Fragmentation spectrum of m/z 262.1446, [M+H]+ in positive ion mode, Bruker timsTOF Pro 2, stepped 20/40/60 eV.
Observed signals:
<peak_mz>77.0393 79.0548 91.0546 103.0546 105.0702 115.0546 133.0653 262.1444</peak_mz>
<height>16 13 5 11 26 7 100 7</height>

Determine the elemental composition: C15H19NO3
functional_groups: carboxylic acid; amide; benzene ring
Propose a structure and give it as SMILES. C1CC1CN(CC(=O)O)C(=O)c1ccccc1CC
